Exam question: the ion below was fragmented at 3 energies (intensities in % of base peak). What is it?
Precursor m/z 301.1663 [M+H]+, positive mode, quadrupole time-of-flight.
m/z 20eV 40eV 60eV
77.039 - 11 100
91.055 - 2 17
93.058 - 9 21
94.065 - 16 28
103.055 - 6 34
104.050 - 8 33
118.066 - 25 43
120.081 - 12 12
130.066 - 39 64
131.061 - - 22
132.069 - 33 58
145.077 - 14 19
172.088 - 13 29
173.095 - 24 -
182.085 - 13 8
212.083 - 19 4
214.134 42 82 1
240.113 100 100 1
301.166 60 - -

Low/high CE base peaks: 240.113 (C14H14N3O+) / 77.039 (C6H5+).
Which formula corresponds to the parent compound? C16H20N4O2
What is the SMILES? Cc1c(C2CC2)nn(-c2ccccc2)c1NC(=O)NCCO
